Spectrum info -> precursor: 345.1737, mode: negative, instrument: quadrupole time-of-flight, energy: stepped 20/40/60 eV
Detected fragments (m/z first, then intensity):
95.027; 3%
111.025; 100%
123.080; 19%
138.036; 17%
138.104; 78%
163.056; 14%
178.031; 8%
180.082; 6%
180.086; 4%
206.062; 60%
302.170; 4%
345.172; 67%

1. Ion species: [M-H]-
2. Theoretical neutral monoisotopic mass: 346.1805
3. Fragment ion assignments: 302.170 C17H21FN3O-, 206.062 C11H9FNO2-, 178.031 C9H5FNO2-, 138.104 C7H12N3-, 138.036 C7H5FNO-, 111.025 C6H4FO-
4. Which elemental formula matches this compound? C18H23FN4O2
5. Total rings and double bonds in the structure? 9
6. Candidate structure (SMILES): CC(C)c1nn(C)cc1NC(=O)NC1CCCOc2cc(F)ccc21
